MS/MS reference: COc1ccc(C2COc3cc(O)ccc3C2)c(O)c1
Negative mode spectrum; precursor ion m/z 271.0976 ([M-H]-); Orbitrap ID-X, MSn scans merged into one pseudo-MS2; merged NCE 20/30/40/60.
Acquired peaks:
41.0031 = 11, 65.0395 = 12, 91.0552 = 32, 93.0344 = 6, 109.0293 = 33, 123.0448 = 5, 134.0372 = 11, 135.0450 = 100, 147.0450 = 12, 149.0606 = 10, 256.0728 = 5, 271.0962 = 82
